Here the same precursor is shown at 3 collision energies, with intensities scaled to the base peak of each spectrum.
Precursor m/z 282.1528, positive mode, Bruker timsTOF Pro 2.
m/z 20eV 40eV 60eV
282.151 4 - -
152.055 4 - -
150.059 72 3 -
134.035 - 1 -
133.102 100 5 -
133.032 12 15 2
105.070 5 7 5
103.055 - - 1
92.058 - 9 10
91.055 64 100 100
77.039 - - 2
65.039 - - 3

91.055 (C7H7+) becomes the base peak at high energy, while 133.102 (C10H13+) holds that role at low energy.
Question: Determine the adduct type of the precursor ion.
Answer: [M+H]+
Question: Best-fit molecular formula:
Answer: C15H23NO2S
Question: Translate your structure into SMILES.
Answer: CC(C)C(NCC1CCS(=O)(=O)C1)c1ccccc1
